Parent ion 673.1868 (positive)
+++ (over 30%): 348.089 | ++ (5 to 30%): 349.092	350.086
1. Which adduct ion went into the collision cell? [2M+Na]+
2. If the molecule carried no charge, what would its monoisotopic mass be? 325.0984
3. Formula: C15H19NO5S
4. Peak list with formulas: 348.089 C15H19NNaO5S+
5. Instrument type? Bruker timsTOF Pro 2
6. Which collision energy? 40 eV
7. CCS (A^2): 254.0
